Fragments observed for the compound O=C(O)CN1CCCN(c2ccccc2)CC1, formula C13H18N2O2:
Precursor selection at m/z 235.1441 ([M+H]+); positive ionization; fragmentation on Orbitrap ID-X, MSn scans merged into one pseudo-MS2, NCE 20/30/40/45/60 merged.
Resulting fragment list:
Product m/z & relative abundance & Annotation \\
51.0229 & 22 & C4H3+ \\
56.0494 & 25 & C3H6N+ \\
58.0651 & 9 & C3H8N+ \\
77.0385 & 23 & C6H5+ \\
79.0542 & 11 & C6H7+ \\
88.0756 & 18 & C4H10NO+ \\
95.0491 & 19 & C6H7O+ \\
102.0549 & 11 & C4H8NO2+ \\
106.0651 & 82 & C7H8N+ \\
116.0706 & 13 & C5H10NO2+ \\
117.0573 & 13 & C8H7N+ \\
118.0651 & 10 & C8H8N+ \\
120.0807 & 73 & C8H10N+ \\
132.0808 & 8 & C9H10N+ \\
134.0964 & 72 & C9H12N+ \\
235.1444 & 100 & C13H19N2O2+ \\
